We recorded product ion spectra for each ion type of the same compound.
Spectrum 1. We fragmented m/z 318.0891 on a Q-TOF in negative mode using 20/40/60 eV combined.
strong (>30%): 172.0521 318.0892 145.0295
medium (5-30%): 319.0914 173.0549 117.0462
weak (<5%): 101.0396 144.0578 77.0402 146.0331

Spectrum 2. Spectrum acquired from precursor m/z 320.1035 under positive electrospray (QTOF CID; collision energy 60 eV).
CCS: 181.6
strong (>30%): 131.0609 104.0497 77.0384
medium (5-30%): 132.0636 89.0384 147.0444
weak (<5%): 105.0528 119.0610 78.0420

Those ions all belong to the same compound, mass 319.0964 from 318.0891 as [M-H]-, 319.0962 from 320.1035 as [M+H]+.
formula: C18H13N3O3
fragments: from the [M-H]- precursor, 172.0521 C9H6N3O-; 145.0295 C9H5O2-; 144.0578 C8H6N3-; 117.0462 C7H5N2-; 101.0396 C8H5-
smiles: c1ccc2c(=O)cc(C(=O)NCc3nc4ccccc4[nH]3)oc2c1
